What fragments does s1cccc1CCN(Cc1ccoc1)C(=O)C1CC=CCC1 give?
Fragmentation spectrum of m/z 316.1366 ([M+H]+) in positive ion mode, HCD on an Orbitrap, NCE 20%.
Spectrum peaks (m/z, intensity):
mz	81.0333	81.0697	110.0598	111.0261	126.0911	138.0911	140.0527	191.0523	206.1174	208.0789	248.1101	316.1361
I	52	22	26	18	11	13	13	15	27	23	12	100
